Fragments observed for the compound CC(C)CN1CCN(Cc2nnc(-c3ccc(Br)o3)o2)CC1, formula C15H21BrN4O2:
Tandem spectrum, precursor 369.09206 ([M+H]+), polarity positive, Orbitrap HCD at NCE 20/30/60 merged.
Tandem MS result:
m/z;int
56.04928;5
57.06968;3
70.06488;33
98.08366;6
112.11191;22
155.15419;100
369.09144;10
